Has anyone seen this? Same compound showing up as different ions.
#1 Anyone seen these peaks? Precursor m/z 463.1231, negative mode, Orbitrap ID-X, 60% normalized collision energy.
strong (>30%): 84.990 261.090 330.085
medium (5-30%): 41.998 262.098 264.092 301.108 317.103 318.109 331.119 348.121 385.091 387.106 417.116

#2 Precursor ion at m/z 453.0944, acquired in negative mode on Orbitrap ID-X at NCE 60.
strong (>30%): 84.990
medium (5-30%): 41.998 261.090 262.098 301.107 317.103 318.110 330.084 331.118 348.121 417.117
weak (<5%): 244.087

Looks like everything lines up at 418.1249 from 463.1231 as [M+HCOO]-; 418.1250 from 453.0944 as [M+Cl]- neutral.
1. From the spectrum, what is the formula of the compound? C20H17F3N4O3
2. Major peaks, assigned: from the [M+Cl]- precursor, 417.117 C20H16F3N4O3-, 331.118 C17H14F3N4-, 262.098 C16H12N3O-, 84.990 CF3O-, 41.998 CNO-
3. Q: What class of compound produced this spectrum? Pyrimidines and pyrimidine derivatives
4. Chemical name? GNF-5
5. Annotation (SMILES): O=C(NCCO)c1cccc(-c2cc(Nc3ccc(OC(F)(F)F)cc3)ncn2)c1
